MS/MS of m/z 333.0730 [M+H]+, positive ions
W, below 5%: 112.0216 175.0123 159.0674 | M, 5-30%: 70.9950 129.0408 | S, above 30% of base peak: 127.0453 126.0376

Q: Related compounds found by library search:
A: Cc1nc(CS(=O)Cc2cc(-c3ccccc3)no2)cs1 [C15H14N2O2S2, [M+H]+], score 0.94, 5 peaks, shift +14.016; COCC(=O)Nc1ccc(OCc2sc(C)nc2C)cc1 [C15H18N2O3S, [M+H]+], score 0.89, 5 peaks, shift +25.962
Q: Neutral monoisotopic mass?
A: 332.0653
Q: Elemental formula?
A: C16H16N2O2S2
Q: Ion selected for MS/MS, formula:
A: C16H17N2O2S2+
Q: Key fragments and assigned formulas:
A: 127.0453 C6H9NS+, 126.0376 C6H8NS+, 112.0216 C5H6NS+
Q: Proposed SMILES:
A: CCc1nc(CS(=O)Cc2cc(-c3ccccc3)no2)cs1
Q: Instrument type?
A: Bruker timsTOF Pro 2
Q: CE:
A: 40 eV
Q: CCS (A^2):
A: 166.3
